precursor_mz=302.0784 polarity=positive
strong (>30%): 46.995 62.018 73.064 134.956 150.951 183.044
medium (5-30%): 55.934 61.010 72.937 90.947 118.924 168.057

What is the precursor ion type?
[M+H]+
Formula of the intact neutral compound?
C13H16ClNO5
Elemental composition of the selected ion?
C13H17ClNO5+
MS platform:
Orbitrap ID-X
CE:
NCE 60
